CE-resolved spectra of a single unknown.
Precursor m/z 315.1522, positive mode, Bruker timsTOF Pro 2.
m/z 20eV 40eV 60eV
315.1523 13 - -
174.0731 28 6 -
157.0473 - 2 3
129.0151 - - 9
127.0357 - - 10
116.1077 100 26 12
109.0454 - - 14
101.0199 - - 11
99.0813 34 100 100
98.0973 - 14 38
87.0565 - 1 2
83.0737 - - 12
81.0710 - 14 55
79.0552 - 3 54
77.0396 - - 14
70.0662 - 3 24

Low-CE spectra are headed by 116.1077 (C6H14NO+); high-CE spectra are headed by 99.0813 (C6H11O+).
Question: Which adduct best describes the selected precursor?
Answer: [M+H]+
Question: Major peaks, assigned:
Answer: 174.0731 C8H10F2NO+; 116.1077 C6H14NO+; 101.0199 C5H3F2+; 99.0813 C6H11O+; 98.0973 C6H12N+; 83.0737 C5H9N+; 81.0710 C6H9+; 70.0662 C4H8N+
Question: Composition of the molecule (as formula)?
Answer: C15H20F2N2O3
Question: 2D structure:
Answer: CC(NC(=O)NCCOc1ccc(F)cc1F)C1CCCO1
